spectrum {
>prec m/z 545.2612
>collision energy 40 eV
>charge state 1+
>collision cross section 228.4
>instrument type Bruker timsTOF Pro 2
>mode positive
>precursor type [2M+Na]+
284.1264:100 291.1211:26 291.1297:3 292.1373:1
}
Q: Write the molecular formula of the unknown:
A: C15H19NO3
Q: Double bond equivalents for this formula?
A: 7
